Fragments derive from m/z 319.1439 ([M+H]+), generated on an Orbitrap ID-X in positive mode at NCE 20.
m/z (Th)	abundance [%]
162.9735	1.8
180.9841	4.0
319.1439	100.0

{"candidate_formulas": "C20H18N2O2 (-0.6 ppm), C10H24F2N4OS2 (+2.1 ppm), C13H15FN8O (+4.2 ppm); 22 CHNOPSFCl formulas within 5 ppm", "formula": "C20H18N2O2"}
